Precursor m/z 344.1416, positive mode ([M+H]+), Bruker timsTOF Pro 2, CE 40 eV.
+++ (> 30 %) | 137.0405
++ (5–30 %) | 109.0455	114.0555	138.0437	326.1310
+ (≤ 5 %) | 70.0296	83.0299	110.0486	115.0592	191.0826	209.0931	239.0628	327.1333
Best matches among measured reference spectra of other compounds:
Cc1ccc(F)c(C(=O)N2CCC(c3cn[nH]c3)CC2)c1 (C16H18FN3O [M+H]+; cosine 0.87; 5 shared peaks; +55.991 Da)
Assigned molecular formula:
C18H18FN3O3
Fragment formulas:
326.1310 C18H17FN3O2+, 137.0405 C8H6FO+, 114.0555 C5H8NO2+, 109.0455 C7H6F+
What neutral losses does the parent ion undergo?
H2O (water) to 326.1310
Rings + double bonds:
11
Compound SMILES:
Cc1ccc(C(=O)Nc2ccc(C(=O)N3CCOCC3)cn2)cc1F
